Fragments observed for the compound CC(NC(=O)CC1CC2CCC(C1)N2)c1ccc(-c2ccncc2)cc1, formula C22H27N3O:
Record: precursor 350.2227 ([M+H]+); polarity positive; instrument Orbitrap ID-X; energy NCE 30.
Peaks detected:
(60.044 4),(93.070 3),(135.080 4),(152.107 100),(169.134 3),(182.097 45),(199.123 13),(350.223 8)
